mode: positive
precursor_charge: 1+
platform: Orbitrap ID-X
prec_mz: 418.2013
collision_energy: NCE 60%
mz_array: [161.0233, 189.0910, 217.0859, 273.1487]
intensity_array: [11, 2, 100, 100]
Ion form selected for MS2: [M+H]+
What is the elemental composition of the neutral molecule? C26H27NO4
Main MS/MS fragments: 273.1487 C17H21O3+, 217.0859 C13H13O3+
Give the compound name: 3,3,6,6-tetramethyl-9-(2-oxo-1,2-dihydro-3-quinolinyl)-3,4,5,6,7,9-hexahydro-1H-xanthene-1,8(2H)-dione
Structural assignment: CC1(C)CC(=O)C2=C(C1)OC1=C(C(=O)CC(C)(C)C1)C2c1cc2ccccc2[nH]c1=O
